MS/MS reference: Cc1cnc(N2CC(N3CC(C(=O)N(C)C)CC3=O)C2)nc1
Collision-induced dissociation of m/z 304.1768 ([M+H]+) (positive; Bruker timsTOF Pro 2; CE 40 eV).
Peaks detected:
93.045:5[C5H5N2+] 122.072:37[C6H8N3+] 140.071:11[C7H10NO2+] 148.087:100[C8H10N3+] 160.088:10[C9H10N3+] 166.087:3[C9H12NO2+] 177.114:5[C9H13N4+] 213.114:6[C12H13N4+] 286.168:7[C15H20N5O+] 304.178:9[C15H22N5O2+]
